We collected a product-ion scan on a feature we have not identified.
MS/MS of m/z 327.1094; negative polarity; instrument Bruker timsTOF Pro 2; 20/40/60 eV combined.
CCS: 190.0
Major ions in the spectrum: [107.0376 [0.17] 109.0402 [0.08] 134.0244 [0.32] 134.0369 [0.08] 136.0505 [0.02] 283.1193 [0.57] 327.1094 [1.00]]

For [M-H]- the neutral molecule weighs 327.1094 + 1.0073 = 328.1167.
59 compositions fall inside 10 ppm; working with C16H16N4O4 (-1.5 ppm; RDBE 11).
MS2 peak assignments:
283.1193 C15H15N4O2-, loss of carbon dioxide (CO2)
134.0369 C6H4N3O-, loss of C10H11NO3
134.0244 C7H4NO2-, loss of C9H11N3O2
109.0402 C5H5N2O-, loss of C11H10N2O3
107.0376 C4H3N4-, loss of C12H12O4
Substructure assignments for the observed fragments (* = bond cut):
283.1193 *c1cc(NC(=O)c2ccc(N3CCCC3)nn2)ccc1O
109.0402 *C(=O)c1ccc(*)nn1
The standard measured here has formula C16H16N4O4 and structure O=C(Nc1ccc(O)c(C(=O)O)c1)c1ccc(N2CCCC2)nn1.
